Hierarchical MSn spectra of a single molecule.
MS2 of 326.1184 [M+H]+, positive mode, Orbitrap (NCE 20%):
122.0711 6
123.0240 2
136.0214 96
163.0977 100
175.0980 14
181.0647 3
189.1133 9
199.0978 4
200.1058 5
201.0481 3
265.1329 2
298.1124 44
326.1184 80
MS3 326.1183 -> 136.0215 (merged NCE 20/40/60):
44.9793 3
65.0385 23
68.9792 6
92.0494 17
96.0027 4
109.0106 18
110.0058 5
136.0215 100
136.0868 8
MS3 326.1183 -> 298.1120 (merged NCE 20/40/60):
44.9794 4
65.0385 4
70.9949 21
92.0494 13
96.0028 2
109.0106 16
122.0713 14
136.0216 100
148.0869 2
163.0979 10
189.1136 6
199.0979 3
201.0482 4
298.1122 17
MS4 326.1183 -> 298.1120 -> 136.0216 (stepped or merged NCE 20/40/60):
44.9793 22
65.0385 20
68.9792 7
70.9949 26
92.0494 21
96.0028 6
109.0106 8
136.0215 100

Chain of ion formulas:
C15H16N7S+ -(N2)-> C15H16N5S+
Neutral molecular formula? C15H15N7S. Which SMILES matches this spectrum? N(Cc1cn(-c2cccs2)nn1)c1cc(C)nc2cc(C)nn12.
